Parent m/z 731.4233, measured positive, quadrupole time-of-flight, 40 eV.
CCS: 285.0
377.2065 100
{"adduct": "[2M+Na]+", "neutral_mass": "354.2168", "formula": "C19H26N6O", "precursor_ion": "C38H52N12NaO2+", "fragments": "377.2065 C19H26N6NaO+", "rdbe": "10"}
